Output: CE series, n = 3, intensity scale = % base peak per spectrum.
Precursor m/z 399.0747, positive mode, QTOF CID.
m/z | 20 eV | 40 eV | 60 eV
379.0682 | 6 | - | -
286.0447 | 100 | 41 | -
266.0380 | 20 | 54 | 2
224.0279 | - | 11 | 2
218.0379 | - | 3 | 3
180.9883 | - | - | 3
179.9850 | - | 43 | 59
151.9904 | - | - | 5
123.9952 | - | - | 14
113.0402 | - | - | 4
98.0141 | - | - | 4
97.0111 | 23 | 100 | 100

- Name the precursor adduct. [M+H]+
- Note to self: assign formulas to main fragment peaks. 266.0380 C13H10ClFNO2+, 224.0279 C11H8ClFNO+, 179.9850 C8H3ClNO2+, 123.9952 C6H3ClN+, 97.0111 C5H5S+
- Elemental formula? C18H17ClF2N2O2S
- Which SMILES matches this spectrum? CC(F)(F)C1(C(=O)Nc2ccc(Cl)c(C(=O)NCc3cccs3)c2)CC1
